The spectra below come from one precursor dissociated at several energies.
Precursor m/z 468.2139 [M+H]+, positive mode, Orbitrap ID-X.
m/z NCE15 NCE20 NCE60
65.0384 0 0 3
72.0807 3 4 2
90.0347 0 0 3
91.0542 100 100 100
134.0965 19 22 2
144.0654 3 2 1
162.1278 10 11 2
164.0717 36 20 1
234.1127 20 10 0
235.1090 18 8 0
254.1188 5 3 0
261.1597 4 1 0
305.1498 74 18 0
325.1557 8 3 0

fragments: 305.1498 C16H21N2O4+, 235.1090 C9H16FN2O4+, 234.1127 C13H16NO3+, 164.0717 C6H11FNO3+, 162.1278 C11H16N+, 91.0542 C7H7+
formula: C22H30FN3O7
class: Hybrid peptides
smiles: C(=O)(NC(C(=O)NC(C)C(=O)NC(CC(=O)OC)C(=O)CF)C(C)C)OCc1ccccc1
